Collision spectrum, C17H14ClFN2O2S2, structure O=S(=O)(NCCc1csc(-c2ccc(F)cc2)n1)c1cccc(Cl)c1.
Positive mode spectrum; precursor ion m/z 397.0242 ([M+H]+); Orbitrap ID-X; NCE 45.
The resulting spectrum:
44.979 | 2%; 85.010 | 31%; 122.040 | 3%; 129.010 | 4%; 139.005 | 4%; 174.961 | 15% <C6H4ClO2S+>; 192.028 | 14% <C10H7FNS+>; 193.035 | 14%; 194.043 | 25% <C10H9FNS+>; 203.988 | 3% <C7H7ClNO2S+>; 206.043 | 100% <C11H9FNS+>; 219.039 | 5% <C11H8FN2S+>; 220.047 | 6%; 397.024 | 6% <C17H15ClFN2O2S2+>
